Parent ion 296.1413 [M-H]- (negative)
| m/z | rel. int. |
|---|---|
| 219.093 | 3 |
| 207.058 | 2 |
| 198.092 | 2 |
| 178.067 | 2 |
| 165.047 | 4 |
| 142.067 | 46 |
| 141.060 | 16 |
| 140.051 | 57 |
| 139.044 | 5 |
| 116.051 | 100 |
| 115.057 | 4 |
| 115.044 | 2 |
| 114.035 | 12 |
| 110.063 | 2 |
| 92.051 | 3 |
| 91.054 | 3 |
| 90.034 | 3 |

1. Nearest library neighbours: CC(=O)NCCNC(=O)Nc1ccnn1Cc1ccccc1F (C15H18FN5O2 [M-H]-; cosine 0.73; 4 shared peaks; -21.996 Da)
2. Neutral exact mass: 297.1477
3. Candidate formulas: C10H19N9S (+0.6 ppm), C14H20FN3O3 (-1.0 ppm), C8H21FN7O2P (+2.5 ppm), C17H19N3O2 (+2.9 ppm), C12H17F2N7 (-9.3 ppm); 21 CHNOPSFCl formulas within 10 ppm
4. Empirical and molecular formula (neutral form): C17H19N3O2
5. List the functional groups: amide; lactam; nitrile; benzene ring
6. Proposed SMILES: CC1NC(=O)CCC1NC(=O)c1ccc(C2(C#N)CC2)cc1
7. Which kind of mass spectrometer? Bruker timsTOF Pro 2
8. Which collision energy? 60 eV
